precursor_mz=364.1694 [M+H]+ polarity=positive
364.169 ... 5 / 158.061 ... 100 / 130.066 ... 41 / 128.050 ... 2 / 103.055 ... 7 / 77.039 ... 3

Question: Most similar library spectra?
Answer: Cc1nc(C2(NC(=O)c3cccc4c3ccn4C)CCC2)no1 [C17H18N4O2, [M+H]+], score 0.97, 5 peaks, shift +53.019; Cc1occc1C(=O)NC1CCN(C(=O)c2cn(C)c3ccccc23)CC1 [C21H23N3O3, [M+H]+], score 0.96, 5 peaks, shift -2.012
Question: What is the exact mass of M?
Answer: 363.1617
Question: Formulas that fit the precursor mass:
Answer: C18H25N3O3S (+1.3 ppm), C18H28ClF2NS (+6.1 ppm), C10H24ClF2N7O3 (+6.6 ppm), C15H26ClF4NO2 (+9.1 ppm); 67 CHNOPSFCl formulas within 10 ppm
Question: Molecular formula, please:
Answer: C18H25N3O3S
Question: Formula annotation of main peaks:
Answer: 158.061 C10H8NO+, 130.066 C9H8N+
Question: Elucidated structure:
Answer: CCS(=O)(=O)N(C)C1CCN(C(=O)c2cccc3c2ccn3C)CC1
Question: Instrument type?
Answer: Bruker timsTOF Pro 2
Question: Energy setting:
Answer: 20/40/60 eV combined
Question: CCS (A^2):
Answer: 187.0
